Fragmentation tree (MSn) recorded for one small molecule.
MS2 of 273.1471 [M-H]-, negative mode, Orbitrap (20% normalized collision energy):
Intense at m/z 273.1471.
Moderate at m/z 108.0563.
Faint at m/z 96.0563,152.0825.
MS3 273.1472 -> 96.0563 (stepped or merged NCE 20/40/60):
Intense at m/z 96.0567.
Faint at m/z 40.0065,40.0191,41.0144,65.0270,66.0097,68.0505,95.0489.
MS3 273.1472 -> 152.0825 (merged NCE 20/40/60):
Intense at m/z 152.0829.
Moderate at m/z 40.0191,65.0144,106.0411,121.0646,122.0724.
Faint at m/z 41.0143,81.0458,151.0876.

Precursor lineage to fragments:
C13H17N6O- -(C9H11N3O)-> C4H6N3-
C13H17N6O- -(C6H7N3)-> C7H10N3O-
Formula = C13H18N6O
Smiles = n1[nH]c(C)nc1C1CN(c2cc(C)nc(COC)n2)C1
